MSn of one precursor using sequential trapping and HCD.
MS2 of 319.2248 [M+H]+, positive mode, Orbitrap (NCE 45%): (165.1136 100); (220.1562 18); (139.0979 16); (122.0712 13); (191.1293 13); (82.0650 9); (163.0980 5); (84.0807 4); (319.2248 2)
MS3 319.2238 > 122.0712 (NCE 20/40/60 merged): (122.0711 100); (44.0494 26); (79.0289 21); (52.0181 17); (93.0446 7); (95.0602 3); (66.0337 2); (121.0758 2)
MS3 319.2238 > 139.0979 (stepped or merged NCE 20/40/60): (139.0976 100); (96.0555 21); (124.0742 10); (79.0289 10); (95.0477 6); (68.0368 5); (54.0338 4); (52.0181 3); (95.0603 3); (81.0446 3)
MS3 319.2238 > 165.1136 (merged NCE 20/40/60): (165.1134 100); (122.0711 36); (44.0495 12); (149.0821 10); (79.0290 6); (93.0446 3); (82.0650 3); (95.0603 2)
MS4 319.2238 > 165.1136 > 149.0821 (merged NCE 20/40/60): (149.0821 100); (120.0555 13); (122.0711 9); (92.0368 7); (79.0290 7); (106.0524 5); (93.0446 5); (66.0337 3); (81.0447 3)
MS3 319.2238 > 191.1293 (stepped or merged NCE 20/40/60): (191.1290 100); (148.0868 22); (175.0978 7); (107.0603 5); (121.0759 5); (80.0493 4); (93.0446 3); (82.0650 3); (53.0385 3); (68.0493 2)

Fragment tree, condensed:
C16H27N6O+ -(C10H19N3O)-> C6H8N3+
C16H27N6O+ -(C10H16N2O)-> C6H11N4+
C16H27N6O+ -(C8H14N2O)-> C8H13N4+ -(CH4)-> C7H9N4+
C16H27N6O+ -(C6H12N2O)-> C10H15N4+
Formula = C16H26N6O
Smiles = CN(C)c1ccc(N2CCN(CC(=O)N3CCCC3)CC2)nn1
